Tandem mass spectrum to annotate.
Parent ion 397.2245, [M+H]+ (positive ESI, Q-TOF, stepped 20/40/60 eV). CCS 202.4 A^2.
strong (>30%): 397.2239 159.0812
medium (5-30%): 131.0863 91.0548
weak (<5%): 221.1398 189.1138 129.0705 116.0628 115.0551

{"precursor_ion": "C22H29N4O3+", "formula": "C22H28N4O3", "smiles": "C1CCCc2cc(C(=O)N3CCCC(c4n[nH]cc4NC(=O)COC)C3)ccc21", "name": "2-methoxy-N-{3-[1-(5,6,7,8-tetrahydronaphthalene-2-carbonyl)piperidin-3-yl]-1H-pyrazol-4-yl}acetamide"}
